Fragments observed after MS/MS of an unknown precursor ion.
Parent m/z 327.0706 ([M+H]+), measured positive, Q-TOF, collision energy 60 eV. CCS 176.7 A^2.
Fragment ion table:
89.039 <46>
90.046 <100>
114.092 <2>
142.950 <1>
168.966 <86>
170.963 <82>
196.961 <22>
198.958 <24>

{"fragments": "168.966 C7H6Br+, 90.046 C7H6+, 89.039 C7H5+", "formula": "C14H19BrN2O2", "rdbe": "6", "groups": "amide, tertiary amine, benzene ring, morpholine, aryl bromide", "name": "4-bromo-2-methyl-N-[(4-methylmorpholin-2-yl)methyl]benzamide", "smiles": "Cc1cc(Br)ccc1C(=O)NCC1CN(C)CCO1"}
